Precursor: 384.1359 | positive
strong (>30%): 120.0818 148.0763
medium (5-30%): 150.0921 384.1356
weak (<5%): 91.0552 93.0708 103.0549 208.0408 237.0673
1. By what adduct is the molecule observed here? [M+H]+
2. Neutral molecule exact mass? 383.1279
3. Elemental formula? C18H20F3N3OS
4. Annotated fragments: 150.0921 C9H12NO+; 148.0763 C9H10NO+
5. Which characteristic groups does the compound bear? amide; pyridine; piperidine; thiazole; trifluoromethyl
6. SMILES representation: CCc1ccc(C(=O)N2CCCC(c3nc(C(F)(F)F)cs3)C2)c(C)n1
7. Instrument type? Bruker timsTOF Pro 2
8. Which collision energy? 40 eV
9. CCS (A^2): 179.5
